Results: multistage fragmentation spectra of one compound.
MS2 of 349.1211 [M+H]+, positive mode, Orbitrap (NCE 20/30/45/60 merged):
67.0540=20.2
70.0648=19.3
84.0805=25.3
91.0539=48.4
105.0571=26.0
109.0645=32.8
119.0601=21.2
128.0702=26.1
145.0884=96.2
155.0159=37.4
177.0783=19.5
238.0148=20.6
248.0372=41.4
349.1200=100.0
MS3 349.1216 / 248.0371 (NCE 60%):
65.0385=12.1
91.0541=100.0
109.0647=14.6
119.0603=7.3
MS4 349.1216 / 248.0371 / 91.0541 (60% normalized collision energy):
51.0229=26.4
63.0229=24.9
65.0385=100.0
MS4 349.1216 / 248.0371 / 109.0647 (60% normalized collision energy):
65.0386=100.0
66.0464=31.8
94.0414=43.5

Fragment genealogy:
C17H21N2O4S+, minus C5H11NO gives C12H10NO3S+, minus C5H3NO3S gives C7H7+
Formula	C17H20N2O4S
Smiles	Cc1ccc(S(=O)(=O)n2ccc(C(=O)N3CCC(CO)C3)c2)cc1
